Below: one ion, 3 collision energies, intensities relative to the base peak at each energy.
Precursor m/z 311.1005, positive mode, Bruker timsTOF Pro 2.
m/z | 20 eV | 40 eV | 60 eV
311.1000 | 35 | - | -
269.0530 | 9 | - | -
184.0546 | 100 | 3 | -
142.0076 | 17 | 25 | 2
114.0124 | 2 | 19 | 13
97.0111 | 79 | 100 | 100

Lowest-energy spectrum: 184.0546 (C7H10N3OS+) on top. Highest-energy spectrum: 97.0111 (C5H5S+) on top.
ADDUCT	[M+H]+
FRAGMENTS	184.0546 C7H10N3OS+; 142.0076 C4H4N3OS+; 114.0124 C3H4N3S+; 97.0111 C5H5S+
FORMULA	C13H18N4OS2
SMILES	CC(C)n1cnnc1SCC(=O)N(C)Cc1cccs1
